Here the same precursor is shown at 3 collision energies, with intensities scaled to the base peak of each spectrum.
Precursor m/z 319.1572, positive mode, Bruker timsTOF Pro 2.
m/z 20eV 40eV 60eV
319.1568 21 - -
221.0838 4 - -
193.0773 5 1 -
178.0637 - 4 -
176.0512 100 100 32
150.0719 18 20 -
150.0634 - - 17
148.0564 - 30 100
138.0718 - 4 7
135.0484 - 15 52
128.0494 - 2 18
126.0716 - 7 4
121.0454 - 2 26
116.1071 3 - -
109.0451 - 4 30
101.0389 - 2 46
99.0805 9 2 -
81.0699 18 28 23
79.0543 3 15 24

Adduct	[M+H]+
Fragments	109.0451 C7H6F+; 81.0699 C6H9+; 79.0543 C6H7+
Formula	C16H19FN4O2
Smiles	C1CC(NC(=O)c2cn(-c3cc(C)cc(F)c3)nn2)CCCO1
